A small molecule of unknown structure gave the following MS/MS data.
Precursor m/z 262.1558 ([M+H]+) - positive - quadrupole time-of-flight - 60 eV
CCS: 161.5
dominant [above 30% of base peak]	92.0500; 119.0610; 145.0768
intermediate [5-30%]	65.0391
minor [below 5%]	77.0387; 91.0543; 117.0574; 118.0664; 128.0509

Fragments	145.0768 C9H9N2+; 119.0610 C7H7N2+; 77.0387 C6H5+; 65.0391 C5H5+
Formula	C14H19N3O2
Groups	amide, alcohol, benzene ring, imidazole
Name	N-[(1S)-1-(1H-1,3-benzodiazol-2-yl)ethyl]-3-hydroxy-3-methylbutanamide
Smiles	CC(NC(=O)CC(C)(C)O)c1nc2ccccc2[nH]1
